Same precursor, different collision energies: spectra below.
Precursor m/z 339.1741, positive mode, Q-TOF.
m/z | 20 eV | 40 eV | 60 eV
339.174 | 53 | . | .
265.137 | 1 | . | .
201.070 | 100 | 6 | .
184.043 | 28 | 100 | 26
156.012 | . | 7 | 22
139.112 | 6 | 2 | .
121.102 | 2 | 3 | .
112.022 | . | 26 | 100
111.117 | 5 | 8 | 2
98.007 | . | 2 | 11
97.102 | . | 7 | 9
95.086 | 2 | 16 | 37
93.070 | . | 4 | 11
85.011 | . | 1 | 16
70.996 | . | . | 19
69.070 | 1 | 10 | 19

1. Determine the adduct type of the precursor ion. [M+H]+
2. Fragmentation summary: 184.043 C8H10NO2S+; 156.012 C6H6NO2S+; 112.022 C5H6NS+; 98.007 C4H4NS+; 95.086 C7H11+; 93.070 C7H9+; 69.070 C5H9+
3. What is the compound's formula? C17H26N2O3S
4. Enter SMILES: CCOC(=O)Cc1csc(CNC(=O)CC2CCCCC2C)n1
